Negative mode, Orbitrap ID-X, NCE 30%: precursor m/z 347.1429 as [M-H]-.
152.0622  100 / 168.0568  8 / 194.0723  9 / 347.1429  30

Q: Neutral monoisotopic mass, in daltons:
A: 348.1510
Q: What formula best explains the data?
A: C16H18F2N6O
Q: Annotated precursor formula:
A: C16H17F2N6O-
Q: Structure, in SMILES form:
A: Cc1nc(N2CCN(c3ncnc(C4CC4)c3F)CC2)[nH]c(=O)c1F
